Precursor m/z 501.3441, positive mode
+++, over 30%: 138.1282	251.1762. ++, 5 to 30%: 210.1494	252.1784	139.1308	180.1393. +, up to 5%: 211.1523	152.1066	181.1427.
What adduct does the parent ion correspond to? [2M+H]+. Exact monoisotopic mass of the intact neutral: 250.1681. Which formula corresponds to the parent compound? C14H22N2O2. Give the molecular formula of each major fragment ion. 251.1762 C14H23N2O2+, 180.1393 C11H18NO+, 138.1282 C9H16N+. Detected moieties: amide; piperidine. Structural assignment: CC(=O)N1CC(C(=O)N2CCC3(CCC3)CC2)C1. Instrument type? Bruker timsTOF Pro 2. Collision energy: 40 eV. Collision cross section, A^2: 244.9.
